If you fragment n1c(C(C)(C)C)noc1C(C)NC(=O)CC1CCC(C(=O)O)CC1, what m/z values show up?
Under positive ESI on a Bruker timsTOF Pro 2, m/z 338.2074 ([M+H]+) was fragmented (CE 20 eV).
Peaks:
#m/z	Relative %	label
95.086	43.8	C7H11+
123.081	30.3	C8H11O+
127.087	5.7	C6H11N2O+
141.091	13.4	C8H13O2+
153.103	9.3	C8H13N2O+
169.086	48.6	C9H13O3+
170.129	100.0	C8H16N3O+
212.129	3.4	C11H18NO3+
240.124	5.2
292.203	29.5	C16H26N3O2+
320.197	5.9	C17H26N3O3+
338.208	41.0	C17H28N3O4+
